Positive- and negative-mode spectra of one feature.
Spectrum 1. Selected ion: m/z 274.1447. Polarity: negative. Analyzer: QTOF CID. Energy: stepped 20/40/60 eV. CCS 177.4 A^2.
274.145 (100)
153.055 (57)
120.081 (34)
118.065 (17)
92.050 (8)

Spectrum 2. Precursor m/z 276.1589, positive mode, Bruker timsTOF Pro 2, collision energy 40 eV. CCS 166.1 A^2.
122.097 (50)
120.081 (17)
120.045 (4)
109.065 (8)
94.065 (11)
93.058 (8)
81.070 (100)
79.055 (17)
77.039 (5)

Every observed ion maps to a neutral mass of 275.1520 from 274.1447 as [M-H]-, 275.1516 from 276.1589 as [M+H]+.
- Proposed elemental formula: C16H21NO3
- Formula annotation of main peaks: from the [M+H]+ precursor, 122.097 C8H12N+, 120.081 C8H10N+, 94.065 C6H8N+, 81.070 C6H9+, 79.055 C6H7+
- Structure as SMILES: CCN(C(=O)C1CCC(C(=O)O)CC1)c1ccccc1
